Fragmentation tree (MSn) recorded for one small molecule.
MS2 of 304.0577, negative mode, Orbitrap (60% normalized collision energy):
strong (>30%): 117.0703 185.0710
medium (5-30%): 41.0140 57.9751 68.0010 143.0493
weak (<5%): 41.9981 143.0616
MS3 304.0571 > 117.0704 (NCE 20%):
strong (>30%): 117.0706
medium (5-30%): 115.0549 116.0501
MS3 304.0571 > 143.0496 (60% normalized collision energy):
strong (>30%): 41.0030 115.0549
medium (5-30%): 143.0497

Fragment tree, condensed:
C14H14N3OS2- -(C5H5N3OS2)-> C9H9-
C14H14N3OS2- -(C4H7N3S2)-> C10H7O-
Selected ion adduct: [M-H]-. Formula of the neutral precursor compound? C14H15N3OS2. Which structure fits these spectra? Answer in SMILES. CCSc1nnc(NC(=O)C2CC2c2ccccc2)s1. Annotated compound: N-[5-(ethylsulfanyl)-1,3,4-thiadiazol-2-yl]-2-phenylcyclopropanecarboxamide.
